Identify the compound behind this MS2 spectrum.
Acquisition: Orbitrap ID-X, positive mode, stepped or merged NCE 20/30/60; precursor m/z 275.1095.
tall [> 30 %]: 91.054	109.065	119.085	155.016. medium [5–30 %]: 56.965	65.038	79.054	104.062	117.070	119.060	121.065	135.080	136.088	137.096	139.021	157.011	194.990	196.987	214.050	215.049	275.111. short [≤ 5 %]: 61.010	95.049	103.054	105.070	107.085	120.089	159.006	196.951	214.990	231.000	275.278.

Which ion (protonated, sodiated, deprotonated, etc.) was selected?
[M+H]+
Neutral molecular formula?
C16H18O2S
Structure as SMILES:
Cc1ccc(S(=O)(=O)c2c(C)cc(C)cc2C)cc1
